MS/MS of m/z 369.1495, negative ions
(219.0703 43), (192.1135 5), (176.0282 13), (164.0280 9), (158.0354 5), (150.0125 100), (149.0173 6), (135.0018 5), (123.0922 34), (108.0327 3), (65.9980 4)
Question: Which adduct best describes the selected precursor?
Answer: [M-H]-
Question: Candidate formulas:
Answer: C14H27FN2O6S (-1.6 ppm), C18H22N6OS (-2.2 ppm), C19H23N4O2P (+2.5 ppm), C14H24F2N2O7 (+4.4 ppm); 41 CHNOPSFCl formulas within 5 ppm
Question: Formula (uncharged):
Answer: C18H22N6OS
Question: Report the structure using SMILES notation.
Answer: CC(C)(C)c1[nH]ncc1C(=O)N1CCN(c2ncnc3sccc23)CC1
Question: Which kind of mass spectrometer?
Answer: Orbitrap ID-X
Question: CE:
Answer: NCE 60
